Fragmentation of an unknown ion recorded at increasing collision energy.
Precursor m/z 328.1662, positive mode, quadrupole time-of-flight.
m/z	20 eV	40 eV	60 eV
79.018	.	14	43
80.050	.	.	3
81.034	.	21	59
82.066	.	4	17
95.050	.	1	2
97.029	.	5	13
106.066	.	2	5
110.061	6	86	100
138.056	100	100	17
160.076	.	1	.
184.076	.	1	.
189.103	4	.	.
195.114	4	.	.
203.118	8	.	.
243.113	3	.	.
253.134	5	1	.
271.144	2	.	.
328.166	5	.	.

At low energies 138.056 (C7H8NO2+) dominates the spectrum; 110.061 (C6H8NO+) does so at high energies.
State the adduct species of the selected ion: [M+H]+
What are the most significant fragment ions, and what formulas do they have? 138.056 C7H8NO2+; 110.061 C6H8NO+; 97.029 C5H5O2+; 82.066 C5H8N+; 81.034 C5H5O+; 79.018 C5H3O+
Determine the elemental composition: C18H21N3O3
Propose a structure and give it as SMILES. CNC(=O)c1ccc(CN(C)C2CCN(c3ccccc3)C2=O)o1
State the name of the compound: N-methyl-5-{[methyl(2-oxo-1-phenylpyrrolidin-3-yl)amino]methyl}furan-2-carboxamide
